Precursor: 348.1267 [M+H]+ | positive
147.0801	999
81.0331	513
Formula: C18H21NO4S
Fragments: 147.0801 C10H11O+; 81.0331 C5H5O+
Smiles: Cc1cc(C)c(C(=O)N2CC(S(=O)(=O)Cc3ccco3)C2)c(C)c1
Instrument: Orbitrap ID-X
Collision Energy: NCE 30%
